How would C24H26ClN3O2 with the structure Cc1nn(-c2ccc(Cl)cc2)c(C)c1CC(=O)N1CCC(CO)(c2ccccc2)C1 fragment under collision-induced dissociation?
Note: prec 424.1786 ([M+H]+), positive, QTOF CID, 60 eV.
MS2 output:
mz,intensity,formula
91.0551,7,C7H7+
115.0549,4,C9H7+
143.0755,14,C10H9N+
152.0271,6,
177.0295,5,
178.0426,26,
183.0925,7,C12H11N2+
184.0998,4,C12H12N2+
219.0688,100,C12H12ClN2+
247.0643,4,C13H12ClN2O+
276.0908,9,C14H15ClN3O+
392.1533,4,C23H23ClN3O+
